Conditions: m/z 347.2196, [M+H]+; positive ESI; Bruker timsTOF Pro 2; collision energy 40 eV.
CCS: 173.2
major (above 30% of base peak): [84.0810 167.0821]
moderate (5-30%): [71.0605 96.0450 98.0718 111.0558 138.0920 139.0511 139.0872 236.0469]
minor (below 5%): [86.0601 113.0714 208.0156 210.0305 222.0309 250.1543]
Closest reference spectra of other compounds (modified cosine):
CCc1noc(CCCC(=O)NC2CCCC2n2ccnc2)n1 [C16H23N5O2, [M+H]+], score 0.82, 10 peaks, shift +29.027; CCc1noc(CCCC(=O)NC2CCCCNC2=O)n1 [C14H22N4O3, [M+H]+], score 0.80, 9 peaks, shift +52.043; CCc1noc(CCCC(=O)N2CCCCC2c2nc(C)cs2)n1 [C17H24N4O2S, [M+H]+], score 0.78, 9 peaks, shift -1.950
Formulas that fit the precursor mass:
C17H26N6O2 (+1.7 ppm), C17H34N2OS2 (+3.1 ppm), C12H26F4N6O (+5.5 ppm), C16H30N2O6 (+5.6 ppm); 29 CHNOPSFCl formulas within 10 ppm
What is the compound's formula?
C17H26N6O2
Signature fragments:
84.0810 = tetrahydropyridinium (piperidine type)
Assigned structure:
CCc1noc(CCCC(=O)N2CCCC(n3nc(C)nc3C)C2)n1
